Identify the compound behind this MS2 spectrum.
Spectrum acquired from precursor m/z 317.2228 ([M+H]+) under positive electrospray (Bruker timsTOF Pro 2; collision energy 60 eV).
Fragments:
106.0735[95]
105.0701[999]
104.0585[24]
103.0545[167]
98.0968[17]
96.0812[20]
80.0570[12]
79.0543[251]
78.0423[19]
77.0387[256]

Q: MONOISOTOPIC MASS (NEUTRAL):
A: 316.2151
Q: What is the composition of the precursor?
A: C19H29N2O2+
Q: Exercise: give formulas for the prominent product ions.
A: 105.0701 C8H9+, 103.0545 C8H7+, 79.0543 C6H7+, 77.0387 C6H5+
Q: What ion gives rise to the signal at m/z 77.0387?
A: C6H5+
Q: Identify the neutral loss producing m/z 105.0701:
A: C11H20N2O2
Q: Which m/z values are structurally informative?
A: 77.0387 = phenyl
Q: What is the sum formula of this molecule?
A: C19H28N2O2
Q: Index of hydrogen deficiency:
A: 7
Q: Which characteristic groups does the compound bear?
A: amide; alcohol; tertiary amine; benzene ring; piperidine
Q: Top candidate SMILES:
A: Cc1ccc(CN2CCC(CNC(=O)C3(O)CCC3)CC2)cc1
Q: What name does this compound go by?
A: 1-hydroxy-N-({1-[(4-methylphenyl)methyl]piperidin-4-yl}methyl)cyclobutane-1-carboxamide
